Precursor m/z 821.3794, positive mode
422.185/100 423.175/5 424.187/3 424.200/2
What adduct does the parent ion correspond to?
[2M+Na]+
What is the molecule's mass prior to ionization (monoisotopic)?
399.1958
Formula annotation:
C22H26FN3O3
What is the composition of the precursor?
C44H52F2N6NaO6+
Instrument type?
Bruker timsTOF Pro 2
Which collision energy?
40 eV
Collision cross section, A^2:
282.8
